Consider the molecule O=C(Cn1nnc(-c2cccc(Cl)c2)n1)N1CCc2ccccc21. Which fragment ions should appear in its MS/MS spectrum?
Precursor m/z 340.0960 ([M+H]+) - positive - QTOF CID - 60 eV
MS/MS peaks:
[77.0392, 9], [79.0548, 6], [89.0390, 3], [90.0470, 4], [91.0550, 25],
[101.0393, 3], [103.0551, 7], [105.0706, 20], [115.0549, 18], [117.0582, 70],
[119.0728, 4], [128.0505, 23], [130.0662, 15], [131.0735, 12], [132.0816, 100],
[138.0112, 4]
